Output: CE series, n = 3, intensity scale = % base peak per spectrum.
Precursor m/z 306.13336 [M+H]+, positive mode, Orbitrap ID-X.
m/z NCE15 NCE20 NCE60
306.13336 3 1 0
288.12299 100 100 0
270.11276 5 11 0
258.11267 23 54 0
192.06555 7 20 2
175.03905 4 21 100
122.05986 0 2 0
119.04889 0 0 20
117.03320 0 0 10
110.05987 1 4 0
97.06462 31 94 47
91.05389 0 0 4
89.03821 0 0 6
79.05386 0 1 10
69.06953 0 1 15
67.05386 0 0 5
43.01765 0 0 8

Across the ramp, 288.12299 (C16H18NO4+) is the base peak at the low end and 175.03905 (C10H7O3+) at the high end.
Note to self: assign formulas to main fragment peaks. 288.12299 C16H18NO4+; 270.11276 C16H16NO3+; 258.11267 C15H16NO3+; 192.06555 C10H10NO3+; 175.03905 C10H7O3+; 119.04889 C8H7O+; 117.03320 C8H5O+; 97.06462 C6H9O+
State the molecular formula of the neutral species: C16H19NO5
Any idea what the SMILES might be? COc1cccc2cc(C(=O)NCC3(O)CCOCC3)oc12
